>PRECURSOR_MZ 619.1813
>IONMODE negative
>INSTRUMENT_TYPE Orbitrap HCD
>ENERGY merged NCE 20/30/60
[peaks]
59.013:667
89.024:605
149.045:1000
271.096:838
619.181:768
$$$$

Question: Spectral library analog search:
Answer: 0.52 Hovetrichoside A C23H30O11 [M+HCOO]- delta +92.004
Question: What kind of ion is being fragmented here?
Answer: [M+Cl]-
Question: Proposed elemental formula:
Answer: C27H36O14
Question: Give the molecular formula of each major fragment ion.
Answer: 149.045 C5H9O5-; 89.024 C3H5O3-; 59.013 C2H3O2-
Question: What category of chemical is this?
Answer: Organoheterocyclic compounds > Benzopyrans
Question: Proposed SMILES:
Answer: o1c(C)cc(=O)c2c(OC)c3c(cc12)OC(C(C)(C)OC1OC(COC2OCC(O)(CO)C2O)C(O)C(O)C1O)C3
